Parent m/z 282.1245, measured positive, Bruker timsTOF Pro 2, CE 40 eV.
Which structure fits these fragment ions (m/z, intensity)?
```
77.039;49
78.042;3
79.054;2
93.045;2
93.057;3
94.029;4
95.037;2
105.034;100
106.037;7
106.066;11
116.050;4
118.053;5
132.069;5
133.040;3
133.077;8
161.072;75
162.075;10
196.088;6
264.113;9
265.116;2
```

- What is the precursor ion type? [M+H]+
- Anyone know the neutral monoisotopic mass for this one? 281.1164
- Do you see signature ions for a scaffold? 105.034 = benzoyl, 77.039 = phenyl
- Top-ranked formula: C16H15N3O2
- Proposed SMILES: C(=O)(Nc1ccc(NC(=O)C2CC2)cn1)c1ccccc1
